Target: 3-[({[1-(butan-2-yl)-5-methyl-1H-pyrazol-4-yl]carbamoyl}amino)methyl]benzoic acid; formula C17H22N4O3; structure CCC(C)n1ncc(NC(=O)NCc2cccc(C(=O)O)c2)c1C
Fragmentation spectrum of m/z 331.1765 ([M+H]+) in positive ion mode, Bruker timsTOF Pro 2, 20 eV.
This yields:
98.0719 3 "C4H8N3+" | 124.0512 5 "C5H6N3O+" | 135.0447 3 "C8H7O2+" | 180.1143 21 "C9H14N3O+" | 257.1040 66 "C13H13N4O2+" | 275.1141 56 "C13H15N4O3+" | 313.1664 12 "C17H21N4O2+" | 331.1773 100 "C17H23N4O3+"
